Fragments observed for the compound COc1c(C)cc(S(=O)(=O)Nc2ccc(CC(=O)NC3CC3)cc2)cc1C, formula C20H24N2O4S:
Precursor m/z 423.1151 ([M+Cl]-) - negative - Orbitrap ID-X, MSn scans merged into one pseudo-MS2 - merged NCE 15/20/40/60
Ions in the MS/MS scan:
peak_mz | Abundance
---: | ---:
41.9982 | 2
120.0576 | 4
136.0524 | 9
147.0809 | 7
171.0808 | 2
184.0885 | 3
185.0269 | 11
199.1119 | 2
209.0838 | 8
224.1072 | 47
225.1149 | 15
268.1331 | 13
289.0763 | 7
307.1439 | 10
308.1515 | 51
372.1130 | 4
387.1367 | 100
